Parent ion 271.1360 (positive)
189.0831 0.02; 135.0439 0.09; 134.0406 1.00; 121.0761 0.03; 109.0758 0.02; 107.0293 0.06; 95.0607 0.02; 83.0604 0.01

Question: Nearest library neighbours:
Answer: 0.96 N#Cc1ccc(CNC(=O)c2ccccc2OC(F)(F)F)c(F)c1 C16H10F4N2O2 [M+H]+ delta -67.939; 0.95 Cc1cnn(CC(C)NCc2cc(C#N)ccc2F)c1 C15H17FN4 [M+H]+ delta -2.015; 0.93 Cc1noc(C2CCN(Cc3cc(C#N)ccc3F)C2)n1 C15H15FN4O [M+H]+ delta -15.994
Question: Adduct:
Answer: [M+H]+
Question: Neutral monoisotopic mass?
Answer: 270.1281
Question: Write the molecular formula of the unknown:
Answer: C15H15FN4
Question: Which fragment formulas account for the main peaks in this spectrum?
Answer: 134.0406 C8H5FN+, 107.0293 C7H4F+
Question: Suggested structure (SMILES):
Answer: Cc1cnn(C2CN(Cc3ccc(C#N)cc3F)C2)c1
Question: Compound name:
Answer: 3-fluoro-4-{[3-(4-methyl-1H-pyrazol-1-yl)azetidin-1-yl]methyl}benzonitrile
Question: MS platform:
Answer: Bruker timsTOF Pro 2
Question: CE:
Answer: 40 eV
Question: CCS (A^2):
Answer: 166.7
